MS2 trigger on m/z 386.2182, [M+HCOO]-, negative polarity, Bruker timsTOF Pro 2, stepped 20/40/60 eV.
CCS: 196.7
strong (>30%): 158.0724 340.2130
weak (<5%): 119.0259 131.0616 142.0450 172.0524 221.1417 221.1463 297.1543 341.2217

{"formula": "C19H27N5O", "precursor_ion": "C20H28N5O3-", "rdbe": "9", "smiles": "n1cc(-c2cncc(C(=O)NCCCN3CCCC(C)C3)c2)cn1C", "name": "5-(1-methyl-1H-pyrazol-4-yl)-N-[3-(3-methylpiperidin-1-yl)propyl]pyridine-3-carboxamide"}
